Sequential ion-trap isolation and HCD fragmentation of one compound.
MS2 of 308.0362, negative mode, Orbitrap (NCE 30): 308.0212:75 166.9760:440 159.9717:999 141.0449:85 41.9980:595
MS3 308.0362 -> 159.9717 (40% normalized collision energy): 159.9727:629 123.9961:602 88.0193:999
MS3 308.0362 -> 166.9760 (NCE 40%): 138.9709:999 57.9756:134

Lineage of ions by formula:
C14H12Cl2N3O- -(C8H8N2O)-> C6H4Cl2N-
{"adduct": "[M-H]-", "formula": "C14H13Cl2N3O", "smiles": "O=C(NCCc1ccncc1)Nc1ccc(Cl)c(Cl)c1"}
